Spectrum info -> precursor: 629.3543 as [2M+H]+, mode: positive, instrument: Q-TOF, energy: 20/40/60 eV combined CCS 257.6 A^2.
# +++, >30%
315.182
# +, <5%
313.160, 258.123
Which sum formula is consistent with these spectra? C17H22N4O2. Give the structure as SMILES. Cc1cc(NC(=O)c2cc(C)on2)cc(N2CCN(C)CC2)c1.
